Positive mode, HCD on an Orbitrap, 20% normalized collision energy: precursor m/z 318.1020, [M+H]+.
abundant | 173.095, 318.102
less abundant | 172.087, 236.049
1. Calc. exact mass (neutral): 317.0946
2. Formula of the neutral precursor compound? C14H15N5O2S
3. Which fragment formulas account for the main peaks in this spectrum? 236.049 C10H10N3O2S+, 173.095 C10H11N3+, 172.087 C10H10N3+
4. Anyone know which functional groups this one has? sulfonamide; benzene ring; pyrazole
5. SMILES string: Cc1cc(NS(=O)(=O)c2cnn(C)c2)n(-c2ccccc2)n1
